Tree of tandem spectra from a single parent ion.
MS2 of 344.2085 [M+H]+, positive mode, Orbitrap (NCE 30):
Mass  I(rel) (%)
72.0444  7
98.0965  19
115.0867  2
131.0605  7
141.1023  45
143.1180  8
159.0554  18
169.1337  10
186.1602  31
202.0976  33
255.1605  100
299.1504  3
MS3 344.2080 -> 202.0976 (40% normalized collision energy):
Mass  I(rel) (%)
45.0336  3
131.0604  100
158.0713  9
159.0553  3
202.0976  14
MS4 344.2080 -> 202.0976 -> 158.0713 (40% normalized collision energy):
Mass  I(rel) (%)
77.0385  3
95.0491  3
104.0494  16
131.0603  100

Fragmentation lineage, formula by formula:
C18H26N5O2+ -(C7H14N2O)-> C11H12N3O+ -(C2H4O)-> C9H8N3+
Assigned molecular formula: C18H25N5O2. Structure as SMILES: CN(C)C(=O)N1CCN(C(=O)Cc2[nH]nc3ccccc23)C(C)(C)C1.
